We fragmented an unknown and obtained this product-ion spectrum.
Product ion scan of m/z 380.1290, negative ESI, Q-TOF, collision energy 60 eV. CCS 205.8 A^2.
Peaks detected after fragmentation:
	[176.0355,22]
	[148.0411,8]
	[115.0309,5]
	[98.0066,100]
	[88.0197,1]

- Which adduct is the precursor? [M+HCOO]-
- m/z 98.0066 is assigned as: C4H4NS-
- Which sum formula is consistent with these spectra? C16H21N3O3S
- What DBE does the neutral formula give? 8
- Contained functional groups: methoxy, urea, benzene ring, thiazole
- Please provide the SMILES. CCOc1ccc(CNC(=O)NCc2scnc2C)cc1OC
